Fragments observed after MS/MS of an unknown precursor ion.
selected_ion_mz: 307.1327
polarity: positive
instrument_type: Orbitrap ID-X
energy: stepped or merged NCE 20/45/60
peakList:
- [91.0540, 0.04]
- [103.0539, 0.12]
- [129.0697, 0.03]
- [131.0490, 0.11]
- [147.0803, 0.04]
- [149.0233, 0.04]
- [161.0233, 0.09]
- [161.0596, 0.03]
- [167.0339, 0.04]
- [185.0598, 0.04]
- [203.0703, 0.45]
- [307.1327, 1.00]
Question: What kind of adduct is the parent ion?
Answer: [M+H]+
Question: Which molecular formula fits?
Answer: C20H18O3
Question: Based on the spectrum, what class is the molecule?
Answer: Linear 1,3-diarylpropanoids / Chalcones and dihydrochalcones
Question: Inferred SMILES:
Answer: CC1(C)C=Cc2c(ccc(C(=O)C=Cc3ccccc3)c2O)O1
Question: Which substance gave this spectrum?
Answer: lonchocarpin
